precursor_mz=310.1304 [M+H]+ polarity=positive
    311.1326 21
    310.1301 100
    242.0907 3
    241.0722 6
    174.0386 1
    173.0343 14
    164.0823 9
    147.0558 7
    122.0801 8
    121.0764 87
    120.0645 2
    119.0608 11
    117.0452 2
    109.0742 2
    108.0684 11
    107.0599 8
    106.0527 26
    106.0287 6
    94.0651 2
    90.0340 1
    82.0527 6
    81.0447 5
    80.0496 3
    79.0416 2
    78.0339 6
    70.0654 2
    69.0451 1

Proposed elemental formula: C16H15N5O2
Name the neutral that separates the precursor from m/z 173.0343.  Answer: C7H11N3
Resolved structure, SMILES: O=C(c1cc(-c2cccnc2)on1)N1CCCC1c1ncc[nH]1
Which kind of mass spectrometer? Bruker timsTOF Pro 2
Which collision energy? 20/40/60 eV combined
Collision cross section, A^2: 177.3
